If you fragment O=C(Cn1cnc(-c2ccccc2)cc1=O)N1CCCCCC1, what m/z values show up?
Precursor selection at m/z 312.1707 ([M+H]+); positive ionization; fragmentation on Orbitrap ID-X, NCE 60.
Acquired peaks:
{"peak_list": [[146.0597, 10], [112.1116, 16], [105.0443, 36], [105.0331, 25], [103.0537, 6], [98.0960, 100], [95.0487, 8], [93.0569, 6], [58.0648, 8], [55.0540, 6], [55.0176, 32], [44.0493, 11]]}
